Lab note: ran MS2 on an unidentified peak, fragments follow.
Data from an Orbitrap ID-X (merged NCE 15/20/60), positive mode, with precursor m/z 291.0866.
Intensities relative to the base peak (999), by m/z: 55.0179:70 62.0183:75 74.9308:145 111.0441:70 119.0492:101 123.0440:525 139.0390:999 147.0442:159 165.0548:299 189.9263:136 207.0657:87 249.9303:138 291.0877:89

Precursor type [M+H]+; M(neutral) = 291.0866 - 1.0073 = 290.0793 Da.
How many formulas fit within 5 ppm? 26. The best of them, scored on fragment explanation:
C15H14O6 +1.0 ppm, 82%
C13H16F2O3S +1.7 ppm, 82%
C10H15ClN4O4 +3.9 ppm, 77%
C9H15N4O5P +4.5 ppm, 82%
Equal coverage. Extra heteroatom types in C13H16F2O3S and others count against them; C15H14O6 stands (+1.0 ppm, RDBE 9).
Reading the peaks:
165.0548 C9H9O3+, loss of C6H6O3
147.0442 C9H7O2+, loss of C6H8O4
139.0390 C7H7O3+, loss of C8H8O3
123.0440 C7H7O2+, loss of C8H8O4
119.0492 C8H7O+, loss of C7H8O5
111.0441 C6H7O2+, loss of C9H8O4
55.0179 C3H3O+, loss of C12H12O5
Which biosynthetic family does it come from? Shikimates and Phenylpropanoids / Flavonoids / Flavan-3-ols
Final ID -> c1c(O)cc(O)c2c1OC(c1ccc(O)c(O)c1)C(O)C2 | C15H14O6
